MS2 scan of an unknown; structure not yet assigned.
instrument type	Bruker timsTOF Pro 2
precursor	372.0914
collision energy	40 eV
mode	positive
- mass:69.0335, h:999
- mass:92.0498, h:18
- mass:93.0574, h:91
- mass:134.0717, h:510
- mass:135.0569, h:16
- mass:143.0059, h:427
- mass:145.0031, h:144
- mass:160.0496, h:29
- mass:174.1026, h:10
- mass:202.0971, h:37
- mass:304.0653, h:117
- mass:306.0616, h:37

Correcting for [M+H]+, the parent compound comes out at 372.0914 - 1.0073 = 371.0841 Da.
A 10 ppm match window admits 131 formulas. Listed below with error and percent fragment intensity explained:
C14H12F3N5O4 0.0 ppm, 100%
C19H15ClFN3O2 +1.2 ppm, 98%
C12H17N7O3S2 +1.9 ppm, 100%
Explained-intensity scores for C19H15ClFN3O2 and C14H12F3N5O4 are indistinguishable; the molecular formula is C19H15ClFN3O2 (+1.2 ppm, RDBE 13).
Formulas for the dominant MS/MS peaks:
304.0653 C15H12ClFN3O+, loss of C4H4O
202.0971 C11H12N3O+, loss of C8H4ClFO
143.0059 C7H5ClF+, loss of C12H11N3O2
134.0717 C7H8N3+, loss of C12H8ClFO2
93.0574 C6H7N+, loss of C13H9ClFN2O2
Portions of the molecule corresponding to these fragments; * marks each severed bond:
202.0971 *Nc1cccc(-c2noc(C3CC3)n2)c1
143.0059 *Cc1c(F)cccc1Cl
93.0574 *Nc1cccc(*)c1
This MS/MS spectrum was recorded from O=C(Cc1c(F)cccc1Cl)Nc1cccc(-c2noc(C3CC3)n2)c1, which has the formula C19H15ClFN3O2.
